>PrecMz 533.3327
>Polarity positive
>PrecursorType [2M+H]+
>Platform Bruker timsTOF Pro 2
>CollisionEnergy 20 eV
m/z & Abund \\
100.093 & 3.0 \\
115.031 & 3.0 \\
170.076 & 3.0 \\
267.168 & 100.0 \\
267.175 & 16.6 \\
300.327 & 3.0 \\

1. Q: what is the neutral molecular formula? C14H22N2O3
2. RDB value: 5
3. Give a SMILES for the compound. N1(Cc2oncc2C(=O)OC)CCCC1C(C)(C)C
